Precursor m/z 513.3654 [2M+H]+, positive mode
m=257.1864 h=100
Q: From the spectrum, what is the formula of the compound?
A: C13H24N2O3
Q: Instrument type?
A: Bruker timsTOF Pro 2
Q: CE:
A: 20 eV
Q: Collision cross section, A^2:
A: 229.4
